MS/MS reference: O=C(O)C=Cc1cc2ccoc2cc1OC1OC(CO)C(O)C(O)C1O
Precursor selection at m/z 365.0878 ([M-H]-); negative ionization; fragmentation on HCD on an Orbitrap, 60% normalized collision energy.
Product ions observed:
abundant, > 30 %: 159.0442 [C10H7O2-]. less abundant, 5–30 %: 59.0133 [C2H3O2-], 130.0417 [C9H6O-], 149.0600 [C9H9O2-].
